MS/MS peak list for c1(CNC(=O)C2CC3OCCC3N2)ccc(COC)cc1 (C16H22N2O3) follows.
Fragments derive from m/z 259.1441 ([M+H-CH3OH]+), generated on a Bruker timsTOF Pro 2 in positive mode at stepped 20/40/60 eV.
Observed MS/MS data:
big peaks, 30-100% at m/z 94.066 [C6H8N+] / 112.077 [C6H10NO+] / 120.081 [C8H10N+].
mid-size peaks, 5-30% at m/z 91.052 / 93.057 [C6H7N+] / 167.081 [C8H11N2O2+] / 259.139.
